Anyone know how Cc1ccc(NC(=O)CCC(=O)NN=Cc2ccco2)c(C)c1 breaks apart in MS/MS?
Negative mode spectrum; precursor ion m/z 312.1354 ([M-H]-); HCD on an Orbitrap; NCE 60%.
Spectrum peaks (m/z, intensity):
Big peaks (above 30% of base peak): 81.045 [C4H5N2-], 120.081 [C8H10N-], 156.081 [C11H10N-], 174.091 [C11H12NO-]. Mid-size peaks (5-30%): 41.998 [CNO-], 55.018 [C3H3O-], 98.024 [C4H4NO2-], 109.040 [C5H5N2O-], 130.065 [C9H8N-], 132.081 [C9H10N-], 146.060 [C9H8NO-], 184.076 [C12H10NO-], 202.086 [C12H12NO2-]. Small peaks (below 5%): 41.003 [C2HO-], 53.003 [C3HO-], 67.029 [C3H3N2-], 70.029 [C3H4NO-], 107.024 [C5H3N2O-], 158.060 [C10H8NO-], 158.096 [C11H12N-].
